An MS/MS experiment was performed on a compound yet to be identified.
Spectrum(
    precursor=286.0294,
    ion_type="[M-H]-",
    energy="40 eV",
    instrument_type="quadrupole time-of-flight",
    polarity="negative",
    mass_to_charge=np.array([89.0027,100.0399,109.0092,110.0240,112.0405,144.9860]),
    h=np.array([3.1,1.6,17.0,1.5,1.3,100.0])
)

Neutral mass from [M-H]-: 286.0294 + 1.0073 = 287.0367 Da.
Formula: C12H11ClFNO4, +2.1 ppm, RDBE 7 (one of 48 candidates at 10 ppm).
Reading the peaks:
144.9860 C6H3ClFO-, loss of C6H7NO3
109.0092 C6H2FO-, loss of C6H8ClNO3
89.0027 C6HO-, loss of C6H9ClFNO3
Give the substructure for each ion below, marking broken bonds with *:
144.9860 *Oc1ccc(F)cc1Cl
109.0092 *Oc1ccc(F)cc1*
With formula C12H11ClFNO4, the structure that explains the spectrum is O=C(COc1ccc(F)cc1Cl)NC1(C(=O)O)CC1.
